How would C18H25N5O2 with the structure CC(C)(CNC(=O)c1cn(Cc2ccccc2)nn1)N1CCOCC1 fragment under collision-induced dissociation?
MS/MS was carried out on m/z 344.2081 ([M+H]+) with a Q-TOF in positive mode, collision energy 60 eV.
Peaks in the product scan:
mz 91.054 abund 1000, mz 103.054 abund 75, mz 88.076 abund 67, mz 130.066 abund 48, mz 65.039 abund 32
